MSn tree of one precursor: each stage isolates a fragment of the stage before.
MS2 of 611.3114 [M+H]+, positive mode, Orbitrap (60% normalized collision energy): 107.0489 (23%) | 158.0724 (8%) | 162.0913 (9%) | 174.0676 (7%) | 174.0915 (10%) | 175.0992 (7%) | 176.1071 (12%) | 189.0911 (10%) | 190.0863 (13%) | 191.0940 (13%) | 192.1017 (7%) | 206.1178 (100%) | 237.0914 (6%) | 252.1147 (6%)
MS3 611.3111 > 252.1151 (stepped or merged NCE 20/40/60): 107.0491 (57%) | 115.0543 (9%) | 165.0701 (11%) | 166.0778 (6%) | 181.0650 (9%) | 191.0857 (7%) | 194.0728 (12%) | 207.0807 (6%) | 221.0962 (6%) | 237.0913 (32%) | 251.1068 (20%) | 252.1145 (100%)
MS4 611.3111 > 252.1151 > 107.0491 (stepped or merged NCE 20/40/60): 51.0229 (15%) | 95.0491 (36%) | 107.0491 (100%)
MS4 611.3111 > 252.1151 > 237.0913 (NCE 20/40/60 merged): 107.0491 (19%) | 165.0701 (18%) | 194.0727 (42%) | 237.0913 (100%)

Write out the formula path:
C37H43N2O6+ -(C20H27N2O4)-> C17H16O2+ -(C10H9O)-> C7H7O+
C37H43N2O6+ -(C20H27N2O4)-> C17H16O2+ -(CH3)-> C16H13O2+
Formula	C37H42N2O6
Class	Organoheterocyclic compounds > Isoquinolines and derivatives > Benzylisoquinolines
Smiles	COc1cc2c(cc1OC)C(Cc1ccc(O)c(Oc3cc4c(cc3OC)CCN(C)C4Cc3ccc(O)cc3)c1)N(C)CC2
Name	Liensinine
Reported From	Nelumbo nucifera
